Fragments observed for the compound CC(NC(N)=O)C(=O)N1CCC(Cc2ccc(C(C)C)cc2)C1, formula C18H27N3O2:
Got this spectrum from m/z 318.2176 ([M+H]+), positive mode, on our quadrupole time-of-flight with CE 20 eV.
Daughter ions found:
Product m/z  intensity
204.175  61
275.212  100
301.191  26
CCS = 259.3
